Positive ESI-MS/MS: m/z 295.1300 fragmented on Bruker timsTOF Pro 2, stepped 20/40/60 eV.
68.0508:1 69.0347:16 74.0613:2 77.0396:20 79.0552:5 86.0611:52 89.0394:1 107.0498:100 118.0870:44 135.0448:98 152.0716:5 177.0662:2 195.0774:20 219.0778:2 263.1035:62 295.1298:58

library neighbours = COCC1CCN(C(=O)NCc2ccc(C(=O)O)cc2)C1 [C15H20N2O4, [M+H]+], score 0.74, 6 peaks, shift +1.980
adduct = [M+H]+
formula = C14H18N2O5
groups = carboxylic acid; methoxy; urea; benzene ring
name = rac-4-[({[(3R,4S)-4-methoxyoxolan-3-yl]carbamoyl}amino)methyl]benzoic acid
smiles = COC1COCC1NC(=O)NCc1ccc(C(=O)O)cc1
